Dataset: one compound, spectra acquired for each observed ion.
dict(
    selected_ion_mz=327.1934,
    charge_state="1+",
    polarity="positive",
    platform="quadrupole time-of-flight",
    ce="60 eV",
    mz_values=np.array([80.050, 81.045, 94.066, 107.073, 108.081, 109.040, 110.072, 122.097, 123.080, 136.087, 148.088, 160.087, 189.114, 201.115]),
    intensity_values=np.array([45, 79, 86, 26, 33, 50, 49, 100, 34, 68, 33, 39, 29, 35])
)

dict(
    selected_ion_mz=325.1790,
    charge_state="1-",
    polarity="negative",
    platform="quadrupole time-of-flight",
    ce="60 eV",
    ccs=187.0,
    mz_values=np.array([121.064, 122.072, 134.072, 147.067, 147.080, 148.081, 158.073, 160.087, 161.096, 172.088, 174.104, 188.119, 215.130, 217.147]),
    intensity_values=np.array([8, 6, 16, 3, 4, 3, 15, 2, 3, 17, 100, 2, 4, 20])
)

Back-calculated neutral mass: 326.1861 from 327.1934 as [M+H]+; 326.1863 from 325.1790 as [M-H]-.
Which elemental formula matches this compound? C17H22N6O
Annotated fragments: from the [M+H]+ precursor, 136.087 C7H10N3+; 122.097 C8H12N+; 109.040 C5H5N2O+; 94.066 C6H8N+; 81.045 C4H5N2+
Deduced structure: O=C(Cn1ccnc1)N1CC(c2nc(C3CC3)n[nH]2)C(C2CC2)C1
